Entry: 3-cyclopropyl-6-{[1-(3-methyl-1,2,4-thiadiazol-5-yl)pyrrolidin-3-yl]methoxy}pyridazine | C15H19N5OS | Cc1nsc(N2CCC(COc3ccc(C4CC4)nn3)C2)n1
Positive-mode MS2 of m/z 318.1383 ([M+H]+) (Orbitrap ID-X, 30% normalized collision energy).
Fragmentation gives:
BIG PEAKS: [182.0747 318.1385]
MID-SIZE PEAKS: [128.0276 141.0480]
SMALL PEAKS: [82.0650 114.0371 137.0709 191.1178 203.1178]
